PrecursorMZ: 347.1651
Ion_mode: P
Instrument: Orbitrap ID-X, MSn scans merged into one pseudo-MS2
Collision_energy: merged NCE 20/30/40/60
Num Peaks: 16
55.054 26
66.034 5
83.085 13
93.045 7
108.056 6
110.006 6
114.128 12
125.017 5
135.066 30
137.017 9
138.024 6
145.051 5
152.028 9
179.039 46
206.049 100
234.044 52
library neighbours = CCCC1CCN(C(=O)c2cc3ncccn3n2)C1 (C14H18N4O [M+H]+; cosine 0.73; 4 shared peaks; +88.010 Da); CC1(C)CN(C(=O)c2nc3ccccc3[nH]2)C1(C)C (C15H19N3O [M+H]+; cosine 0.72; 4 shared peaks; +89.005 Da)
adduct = [M+H]+
formula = C16H22N6OS
fragments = 234.044 C9H8N5OS+, 206.049 C8H8N5S+, 179.039 C7H7N4S+, 114.128 C7H16N+, 93.045 C5H5N2+, 83.085 C6H11+, 66.034 C4H4N+, 55.054 C4H7+
rdbe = 9
groups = tertiary amine, pyrazole, thiazole
name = 5-[[cyclohexyl(methyl)amino](1-methyl-1H-pyrazol-4-yl)methyl][1,3]thiazolo[3,2-b][1,2,4]triazol-6-ol
smiles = CN(C1CCCCC1)C(c1cnn(C)c1)c1sc2ncnn2c1O
